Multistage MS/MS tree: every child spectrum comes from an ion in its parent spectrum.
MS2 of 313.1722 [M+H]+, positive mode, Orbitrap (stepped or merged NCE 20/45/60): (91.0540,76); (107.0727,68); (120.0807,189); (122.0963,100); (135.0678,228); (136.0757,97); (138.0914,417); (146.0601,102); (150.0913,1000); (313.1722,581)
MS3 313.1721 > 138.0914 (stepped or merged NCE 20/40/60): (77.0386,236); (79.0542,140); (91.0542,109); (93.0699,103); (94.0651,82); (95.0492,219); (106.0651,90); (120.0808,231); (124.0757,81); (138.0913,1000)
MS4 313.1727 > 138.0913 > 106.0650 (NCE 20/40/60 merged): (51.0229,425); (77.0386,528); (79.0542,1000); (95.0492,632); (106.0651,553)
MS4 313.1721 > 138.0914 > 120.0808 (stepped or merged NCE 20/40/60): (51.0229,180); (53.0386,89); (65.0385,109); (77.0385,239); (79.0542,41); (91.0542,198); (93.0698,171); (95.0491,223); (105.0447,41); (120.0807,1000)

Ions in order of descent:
C16H23F2N2O2+ -(C8H11F2NO)-> C8H12NO+ -(CH4O)-> C7H8N+
C16H23F2N2O2+ -(C8H11F2NO)-> C8H12NO+ -(H2O)-> C8H10N+
1. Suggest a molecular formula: C16H22F2N2O2
2. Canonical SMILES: COc1nc(C)cc(C)c1CNC(=O)C1CCC(F)(F)CC1
